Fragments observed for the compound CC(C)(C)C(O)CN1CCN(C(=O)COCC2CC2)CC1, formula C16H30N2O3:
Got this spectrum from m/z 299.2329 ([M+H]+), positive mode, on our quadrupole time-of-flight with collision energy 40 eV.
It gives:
ms2 <- data.frame(mz = c(70.0657, 82.0656, 97.0766, 98.0838, 99.0922, 102.0554, 111.0926, 113.1079, 128.0715, 155.0822, 157.0979, 171.1135, 182.1181, 184.1576, 187.1814, 202.1447, 211.1453, 225.1608, 227.1766, 245.1868),
  intensity = c(3, 4, 6, 7, 38, 19, 7, 20, 31, 3, 100, 40, 7, 3, 6, 8, 7, 4, 11, 21),
  annotation = c("C4H8N+", "C5H8N+", "C5H9N2+", "C5H10N2+", "C5H11N2+", "C4H8NO2+", "C6H11N2+", "C6H13N2+", "C6H10NO2+", "C7H11N2O2+", "C7H13N2O2+", "C8H15N2O2+", "C10H16NO2+", "C10H20N2O+", "C10H23N2O+", NA, "C11H19N2O2+", "C12H21N2O2+", "C12H23N2O2+", "C12H25N2O3+"))
